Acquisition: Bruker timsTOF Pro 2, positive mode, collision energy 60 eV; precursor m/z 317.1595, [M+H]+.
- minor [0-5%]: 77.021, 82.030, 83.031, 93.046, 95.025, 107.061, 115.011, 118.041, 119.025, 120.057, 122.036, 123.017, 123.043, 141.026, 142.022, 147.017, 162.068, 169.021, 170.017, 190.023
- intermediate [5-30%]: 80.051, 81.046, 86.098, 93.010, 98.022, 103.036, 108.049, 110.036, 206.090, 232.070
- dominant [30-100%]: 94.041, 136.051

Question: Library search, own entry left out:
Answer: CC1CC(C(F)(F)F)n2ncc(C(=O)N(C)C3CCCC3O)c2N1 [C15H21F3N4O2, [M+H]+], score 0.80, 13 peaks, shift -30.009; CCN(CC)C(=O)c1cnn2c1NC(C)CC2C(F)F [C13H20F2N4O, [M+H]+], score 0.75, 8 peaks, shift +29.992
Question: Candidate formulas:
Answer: C13H26F2O4S (+0.7 ppm), C16H23ClF2N2 (+1.4 ppm), C14H19F3N4O (+3.6 ppm), C13H21FN4O4 (-7.8 ppm), C14H25N2O4P (-9.4 ppm); 39 CHNOPSFCl formulas within 10 ppm
Question: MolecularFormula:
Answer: C14H19F3N4O
Question: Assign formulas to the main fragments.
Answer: 136.051 C6H6N3O+; 110.036 C4H4N3O+; 86.098 C5H12N+
Question: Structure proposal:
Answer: CCN(C(=O)c1cnn2c1NC(C)CC2C(F)(F)F)C1CC1
